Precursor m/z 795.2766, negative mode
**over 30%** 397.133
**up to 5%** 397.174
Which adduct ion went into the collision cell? [2M-H]-
Molecular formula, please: C20H22N4O3S
Instrument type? Bruker timsTOF Pro 2
Energy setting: 20 eV
CCS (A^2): 267.6
